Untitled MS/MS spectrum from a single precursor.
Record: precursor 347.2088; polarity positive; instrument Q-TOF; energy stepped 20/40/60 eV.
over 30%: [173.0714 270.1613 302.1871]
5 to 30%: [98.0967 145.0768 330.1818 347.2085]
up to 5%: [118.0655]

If [M+H]+ is correct, the neutral compound is 347.2088 - 1.0073 = 346.2015 Da.
Mass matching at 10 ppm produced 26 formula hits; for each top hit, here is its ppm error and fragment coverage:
C10H28ClFN8O2 +2.2 ppm, 78%
C9H28FN8O3P +2.7 ppm, 99%
C18H26N4O3 +3.0 ppm, 100%
C13H27ClN8O +5.5 ppm, 80%
Rather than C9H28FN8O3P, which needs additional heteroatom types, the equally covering C18H26N4O3 is selected (+3.0 ppm, RDBE 8).
Reading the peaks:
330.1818 C18H24N3O3+, loss of ammonia (H3N)
302.1871 C17H24N3O2+, loss of formamide (or NH3 + CO) (CH3NO)
270.1613 C16H20N3O+, loss of C2H7NO2
173.0714 C10H9N2O+, loss of C8H18N2O2
145.0768 C9H9N2+, loss of C9H18N2O3
Assign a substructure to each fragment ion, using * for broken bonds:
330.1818 *C(=O)C1CC(OC)CN1c1ccc(C(=O)N2CCC(C)CC2)cn1
302.1871 *C1CC(OC)CN1c1ccc(C(=O)N2CCC(C)CC2)cn1
270.1613 *C1CC(*)N(c2ccc(C(=O)N3CCC(C)CC3)cn2)C1
173.0714 *c1ccc(N2CC(OC)CC2*)nc1
Answer: C18H26N4O3, COC1CC(C(N)=O)N(c2ccc(C(=O)N3CCC(C)CC3)cn2)C1
Isomers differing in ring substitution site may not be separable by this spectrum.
